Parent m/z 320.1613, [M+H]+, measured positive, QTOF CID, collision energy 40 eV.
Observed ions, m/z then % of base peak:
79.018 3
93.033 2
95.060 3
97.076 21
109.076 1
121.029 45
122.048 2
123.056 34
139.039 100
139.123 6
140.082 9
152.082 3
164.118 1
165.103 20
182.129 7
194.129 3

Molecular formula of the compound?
C16H21N3O4
SMILES:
CCCn1nc(C)c(C(=O)NCc2cc(C(=O)O)c(C)o2)c1C
